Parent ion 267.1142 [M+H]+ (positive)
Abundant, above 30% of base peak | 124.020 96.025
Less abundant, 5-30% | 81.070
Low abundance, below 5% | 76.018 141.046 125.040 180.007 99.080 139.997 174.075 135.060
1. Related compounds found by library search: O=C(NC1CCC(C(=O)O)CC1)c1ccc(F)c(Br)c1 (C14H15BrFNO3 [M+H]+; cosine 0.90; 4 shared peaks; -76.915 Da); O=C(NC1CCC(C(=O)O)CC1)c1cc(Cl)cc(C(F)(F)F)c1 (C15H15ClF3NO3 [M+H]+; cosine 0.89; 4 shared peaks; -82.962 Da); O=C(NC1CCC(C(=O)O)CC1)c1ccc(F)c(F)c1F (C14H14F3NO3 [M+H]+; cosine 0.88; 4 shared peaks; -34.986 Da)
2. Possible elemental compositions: C13H15FN2O3 (+1.0 ppm), C15H19ClO2 (-1.6 ppm), C11H15ClN6 (+8.5 ppm), C13H15F5 (-9.3 ppm); 21 CHNOPSFCl formulas within 10 ppm
3. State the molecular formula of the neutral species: C13H15FN2O3
4. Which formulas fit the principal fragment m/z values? 124.020 C6H3FNO+, 96.025 C5H3FN+, 81.070 C6H9+
5. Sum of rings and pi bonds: 7
6. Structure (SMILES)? O=C(NC1(C(=O)O)CCCCC1)c1ccncc1F
7. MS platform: Bruker timsTOF Pro 2
8. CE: 40 eV
9. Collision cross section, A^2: 189.0
